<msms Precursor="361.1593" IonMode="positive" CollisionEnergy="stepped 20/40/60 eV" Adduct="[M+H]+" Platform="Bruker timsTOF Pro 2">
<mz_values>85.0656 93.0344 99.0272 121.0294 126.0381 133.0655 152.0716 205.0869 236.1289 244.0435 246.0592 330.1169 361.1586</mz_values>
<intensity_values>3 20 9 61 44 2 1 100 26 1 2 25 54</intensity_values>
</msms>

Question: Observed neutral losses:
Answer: CH5N (methylamine) to 330.1169
Question: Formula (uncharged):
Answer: C19H24N2O3S
Question: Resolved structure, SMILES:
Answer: N(C)(Cc1ncc(CC)s1)C(=O)c1cccc(OCC2CCCO2)c1
Question: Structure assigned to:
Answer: N-[(5-ethyl-1,3-thiazol-2-yl)methyl]-N-methyl-3-[(oxolan-2-yl)methoxy]benzamide
